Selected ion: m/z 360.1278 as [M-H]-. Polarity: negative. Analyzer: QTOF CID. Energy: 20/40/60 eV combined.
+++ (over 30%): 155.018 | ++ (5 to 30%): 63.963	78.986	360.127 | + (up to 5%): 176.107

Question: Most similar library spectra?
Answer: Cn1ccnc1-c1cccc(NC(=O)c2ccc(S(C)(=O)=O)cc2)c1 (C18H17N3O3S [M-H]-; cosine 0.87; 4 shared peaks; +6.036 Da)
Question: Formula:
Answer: C19H23NO4S
Question: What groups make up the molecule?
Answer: amide, sulfone, benzene ring
Question: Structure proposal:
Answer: CCCOc1ccc(CNC(=O)c2ccccc2S(C)(=O)=O)c(C)c1
